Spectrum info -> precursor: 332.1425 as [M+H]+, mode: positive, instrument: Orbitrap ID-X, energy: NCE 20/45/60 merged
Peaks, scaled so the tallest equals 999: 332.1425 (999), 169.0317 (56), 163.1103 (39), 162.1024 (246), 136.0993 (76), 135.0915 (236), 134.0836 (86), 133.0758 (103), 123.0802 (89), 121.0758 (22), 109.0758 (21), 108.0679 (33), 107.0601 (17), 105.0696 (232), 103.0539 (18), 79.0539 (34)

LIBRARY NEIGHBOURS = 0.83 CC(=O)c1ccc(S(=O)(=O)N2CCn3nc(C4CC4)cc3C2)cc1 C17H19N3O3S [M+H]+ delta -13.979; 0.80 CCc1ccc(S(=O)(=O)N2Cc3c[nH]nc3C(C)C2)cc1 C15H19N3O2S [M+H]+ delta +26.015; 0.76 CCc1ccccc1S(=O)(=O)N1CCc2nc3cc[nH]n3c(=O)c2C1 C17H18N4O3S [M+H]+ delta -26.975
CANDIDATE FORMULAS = C17H21N3O2S (-0.7 ppm), C15H23FNO4P (+1.1 ppm), C14H25ClF3NS (+1.2 ppm), C12H24F3N3S2 (-3.5 ppm); 26 CHNOPSFCl formulas within 5 ppm
FORMULA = C17H21N3O2S
FRAGMENTS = 162.1024 C9H12N3+, 135.0915 C8H11N2+, 134.0836 C8H10N2+, 133.0758 C8H9N2+, 105.0696 C8H9+
SMILES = Cc1ccc(C)c(S(=O)(=O)N2CCn3nc4c(c3C2)CCC4)c1
